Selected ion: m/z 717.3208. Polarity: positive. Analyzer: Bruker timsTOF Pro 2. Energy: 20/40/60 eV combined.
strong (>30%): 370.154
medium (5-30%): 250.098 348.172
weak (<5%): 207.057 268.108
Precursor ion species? [2M+Na]+
Which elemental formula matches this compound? C18H22FN3O3
Fragment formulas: 370.154 C18H22FN3NaO3+; 250.098 C12H13FN3O2+
Number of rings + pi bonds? 9
Write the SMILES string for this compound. O=C1NCCN1c1ccc(F)c(C(=O)N2CCOCC23CCCC3)c1
